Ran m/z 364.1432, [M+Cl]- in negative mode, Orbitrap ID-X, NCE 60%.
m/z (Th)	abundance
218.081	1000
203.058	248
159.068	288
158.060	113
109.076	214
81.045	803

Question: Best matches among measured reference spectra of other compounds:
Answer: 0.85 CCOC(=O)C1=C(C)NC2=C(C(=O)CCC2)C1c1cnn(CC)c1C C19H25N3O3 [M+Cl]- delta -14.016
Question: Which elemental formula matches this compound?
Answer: C18H23N3O3
Question: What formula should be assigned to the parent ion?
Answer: C18H23ClN3O3-
Question: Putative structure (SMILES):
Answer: CCn1cc(C2C(C(=O)OC)=C(C)NC3=C2C(=O)CCC3)c(C)n1
